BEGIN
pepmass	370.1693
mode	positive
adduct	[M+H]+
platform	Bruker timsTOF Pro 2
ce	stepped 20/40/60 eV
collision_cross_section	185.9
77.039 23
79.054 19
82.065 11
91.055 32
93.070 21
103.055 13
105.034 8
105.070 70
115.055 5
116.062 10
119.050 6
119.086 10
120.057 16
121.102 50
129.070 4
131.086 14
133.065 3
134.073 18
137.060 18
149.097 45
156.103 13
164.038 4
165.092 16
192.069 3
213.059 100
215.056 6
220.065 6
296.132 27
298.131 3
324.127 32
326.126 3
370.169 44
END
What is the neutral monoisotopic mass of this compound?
369.1610
Precursor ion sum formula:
C18H28NO5S+
Assigned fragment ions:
324.127 C16H22NO4S+; 296.132 C15H22NO3S+; 213.059 C10H13O3S+; 149.097 C10H13O+; 121.102 C9H13+; 105.070 C8H9+; 91.055 C7H7+; 77.039 C6H5+
What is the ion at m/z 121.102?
C9H13+
Neutral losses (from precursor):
C2H6O (ethanol) to 324.127; C3H6O2 (C3H6O2 (methyl acetate or propionic acid)) to 296.132
Fingerprint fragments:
77.039 = phenyl
What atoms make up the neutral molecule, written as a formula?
C18H27NO5S
How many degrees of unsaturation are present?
6
Functional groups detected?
ester, sulfonamide, benzene ring, piperidine
Proposed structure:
CCOC(=O)C1CCN(S(=O)(=O)c2ccc(OCC)c(C)c2C)CC1
